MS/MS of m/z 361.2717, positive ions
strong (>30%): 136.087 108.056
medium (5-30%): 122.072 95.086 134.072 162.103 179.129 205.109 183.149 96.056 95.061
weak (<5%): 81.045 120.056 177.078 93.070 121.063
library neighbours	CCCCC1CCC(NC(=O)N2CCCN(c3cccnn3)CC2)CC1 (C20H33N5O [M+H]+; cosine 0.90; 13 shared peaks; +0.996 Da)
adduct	[M+H]+
neutral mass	360.2638
formula	C19H32N6O
smiles	CN(C)CC1CCC(NC(=O)N2CCCN(c3cccnn3)CC2)CC1
instrument	Bruker timsTOF Pro 2
collision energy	60 eV
ccs	179.3
